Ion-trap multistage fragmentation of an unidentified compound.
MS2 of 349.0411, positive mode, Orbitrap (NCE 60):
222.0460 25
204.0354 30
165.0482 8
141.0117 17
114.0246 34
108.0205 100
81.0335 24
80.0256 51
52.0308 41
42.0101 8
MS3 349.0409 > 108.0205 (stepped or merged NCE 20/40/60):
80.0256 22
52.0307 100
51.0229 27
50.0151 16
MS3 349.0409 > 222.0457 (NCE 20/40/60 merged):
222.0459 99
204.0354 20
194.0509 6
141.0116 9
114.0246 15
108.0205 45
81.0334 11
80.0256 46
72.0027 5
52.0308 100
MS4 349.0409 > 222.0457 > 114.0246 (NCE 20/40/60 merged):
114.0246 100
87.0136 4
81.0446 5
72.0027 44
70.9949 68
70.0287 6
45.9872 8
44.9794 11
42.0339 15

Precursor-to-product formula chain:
C16H14ClN2O3S+ -(C6H4ClO)-> C10H10N2O2S+ -(C6H4O2)-> C4H6N2S+
Anyone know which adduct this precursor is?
[M+H]+
Molecular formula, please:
C16H13ClN2O3S
In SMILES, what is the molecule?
O(Cc1ccc(C(=O)Nc2ncc(C)s2)o1)c1ccccc1Cl
